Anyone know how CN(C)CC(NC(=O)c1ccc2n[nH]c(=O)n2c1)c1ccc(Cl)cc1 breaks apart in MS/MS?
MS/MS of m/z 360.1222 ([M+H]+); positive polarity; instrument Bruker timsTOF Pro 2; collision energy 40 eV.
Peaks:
>30% at m/z 162.0305,182.0740.
5-30% at m/z 134.0359,137.0158,146.0971,147.1048,167.0500.
<5% at m/z 139.0310.
